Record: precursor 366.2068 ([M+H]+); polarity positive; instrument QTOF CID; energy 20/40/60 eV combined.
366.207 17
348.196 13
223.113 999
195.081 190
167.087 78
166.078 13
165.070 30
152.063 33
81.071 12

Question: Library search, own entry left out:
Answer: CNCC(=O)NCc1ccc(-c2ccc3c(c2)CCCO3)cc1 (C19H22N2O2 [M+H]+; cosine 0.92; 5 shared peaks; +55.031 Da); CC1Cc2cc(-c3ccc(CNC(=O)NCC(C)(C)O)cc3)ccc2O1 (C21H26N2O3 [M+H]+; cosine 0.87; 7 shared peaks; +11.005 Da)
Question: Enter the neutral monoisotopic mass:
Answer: 365.1991
Question: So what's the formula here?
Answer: C23H27NO3
Question: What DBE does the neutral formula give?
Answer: 11
Question: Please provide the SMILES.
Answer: C1CC(C(=O)NCc2ccc(-c3ccc4c(c3)CCCO4)cc2)CCC1O
Question: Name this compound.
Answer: N-{[4-(3,4-dihydro-2H-1-benzopyran-6-yl)phenyl]methyl}-4-hydroxycyclohexane-1-carboxamide
